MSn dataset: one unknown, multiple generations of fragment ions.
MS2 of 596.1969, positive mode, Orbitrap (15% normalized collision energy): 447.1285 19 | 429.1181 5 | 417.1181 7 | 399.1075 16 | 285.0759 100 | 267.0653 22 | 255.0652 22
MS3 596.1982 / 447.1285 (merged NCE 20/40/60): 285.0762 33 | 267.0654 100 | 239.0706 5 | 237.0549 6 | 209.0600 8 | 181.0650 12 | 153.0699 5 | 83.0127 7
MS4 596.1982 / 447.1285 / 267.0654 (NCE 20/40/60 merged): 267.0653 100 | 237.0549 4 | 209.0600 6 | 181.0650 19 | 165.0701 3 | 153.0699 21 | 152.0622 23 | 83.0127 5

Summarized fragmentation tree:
C27H34NO14+, minus C5H11NO4 gives C22H23O10+, minus C6H12O6 gives C16H11O4+
Adduct	[M+NH4]+
Formula	C27H30O14
Class	Benzenoids > Anthracenes > Anthraquinones
Smiles	COc1c(CO)c(OC2OC(COC3OCC(O)C(O)C3O)C(O)C(O)C2O)cc2c1C(=O)c1ccccc1C2=O
Name	damnacanthol-3-O-beta-primeveroside
Main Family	Rubiaceae
